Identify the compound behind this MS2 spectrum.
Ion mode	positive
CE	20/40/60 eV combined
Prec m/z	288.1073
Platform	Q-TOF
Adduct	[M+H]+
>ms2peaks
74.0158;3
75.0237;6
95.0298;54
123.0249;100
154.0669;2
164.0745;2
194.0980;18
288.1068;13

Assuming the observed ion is [M+H]+, M is 288.1073 - 1.0073 = 287.1000 Da.
Of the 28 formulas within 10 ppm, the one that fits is C13H18FNO3S (+3.1 ppm, RDBE 5).
Product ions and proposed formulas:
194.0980 C11H13FNO+, loss of C2H6O2S
123.0249 C7H4FO+, loss of C6H15NO2S
95.0298 C6H4F+, loss of C7H15NO3S
Portions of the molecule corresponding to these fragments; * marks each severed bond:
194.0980 *CC(C)N(C)C(=O)c1cccc(F)c1
123.0249 *C(=O)c1cccc(F)c1
95.0298 *c1cccc(F)c1
In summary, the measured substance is c1c(F)cccc1C(=O)N(C)C(C)CS(=O)(=O)CC, of composition C13H18FNO3S.
